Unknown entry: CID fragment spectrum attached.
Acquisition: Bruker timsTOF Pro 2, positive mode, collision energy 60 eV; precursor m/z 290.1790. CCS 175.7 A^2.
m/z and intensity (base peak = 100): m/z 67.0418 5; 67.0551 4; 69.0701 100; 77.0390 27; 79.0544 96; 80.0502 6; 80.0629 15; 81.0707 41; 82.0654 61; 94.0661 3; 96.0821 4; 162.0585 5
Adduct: [M+H]+
Neutral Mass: 289.1712
Precursor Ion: C14H28NO3S+
Fragments: 82.0654 C5H8N+; 81.0707 C6H9+; 80.0629 C6H8+; 79.0544 C6H7+; 69.0701 C5H9+
Formula: C14H27NO3S
Rdbe: 2
Groups: alcohol, secondary amine
Smiles: CC1CC(C)CC(NCC2(O)CCS(=O)(=O)CC2)C1
